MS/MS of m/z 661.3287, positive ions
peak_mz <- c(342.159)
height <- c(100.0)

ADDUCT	[2M+Na]+
FORMULA	C17H22FN3O2
INSTRUMENT	Bruker timsTOF Pro 2
COLLISION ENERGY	60 eV
CCS	244.3
